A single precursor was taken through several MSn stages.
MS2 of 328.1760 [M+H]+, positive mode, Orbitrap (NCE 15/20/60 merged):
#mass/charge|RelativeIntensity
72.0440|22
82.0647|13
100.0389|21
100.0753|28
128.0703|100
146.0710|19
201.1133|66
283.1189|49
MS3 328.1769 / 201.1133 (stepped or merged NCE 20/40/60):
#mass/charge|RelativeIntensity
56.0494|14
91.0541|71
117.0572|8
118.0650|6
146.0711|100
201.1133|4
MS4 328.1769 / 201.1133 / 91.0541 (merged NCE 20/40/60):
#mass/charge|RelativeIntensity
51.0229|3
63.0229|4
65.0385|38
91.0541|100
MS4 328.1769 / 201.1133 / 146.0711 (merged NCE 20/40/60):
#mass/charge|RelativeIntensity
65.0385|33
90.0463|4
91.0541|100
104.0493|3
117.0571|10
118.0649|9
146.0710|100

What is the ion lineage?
C17H22N5O2+, minus C6H9NO2 gives C11H13N4+, minus C3H5N gives C8H8N3+
{"formula": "C17H21N5O2", "smiles": "CCNC(=O)CCC(=O)N1CC(n2cc(-c3ccccc3)nn2)C1"}
